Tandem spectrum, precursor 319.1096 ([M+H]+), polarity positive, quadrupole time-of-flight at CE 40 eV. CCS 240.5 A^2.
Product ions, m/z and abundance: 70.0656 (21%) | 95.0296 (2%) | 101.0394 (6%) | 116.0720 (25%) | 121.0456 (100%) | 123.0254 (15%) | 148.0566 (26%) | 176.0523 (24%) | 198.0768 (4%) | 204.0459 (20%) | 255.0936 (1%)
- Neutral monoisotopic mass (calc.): 318.1016
- Peak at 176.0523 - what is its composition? C10H7FNO+
- Loss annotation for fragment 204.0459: C5H9NO2
- Chemical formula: C16H15FN2O4
- Substructures: carboxylic acid; amide; benzene ring; pyrrolidine; aryl fluoride
- Top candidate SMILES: O=C(O)C1CCCN1C(=O)Cc1coc(-c2ccc(F)cc2)n1
